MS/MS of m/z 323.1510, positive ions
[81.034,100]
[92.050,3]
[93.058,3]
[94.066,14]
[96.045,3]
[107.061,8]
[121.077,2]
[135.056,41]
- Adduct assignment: [M+H]+
- Neutral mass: 322.1430
- Possible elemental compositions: C18H18N4O2 (+2.3 ppm), C12H20F2N4O4 (-4.8 ppm), C11H23FN6S2 (+8.6 ppm); 39 CHNOPSFCl formulas within 10 ppm
- Formula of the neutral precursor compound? C18H18N4O2
- Write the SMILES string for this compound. O=C(c1n[nH]c2c1CCC2)N(Cc1cccnc1)Cc1ccco1
- Which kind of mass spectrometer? Bruker timsTOF Pro 2
- CE: 40 eV
- CCS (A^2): 178.1
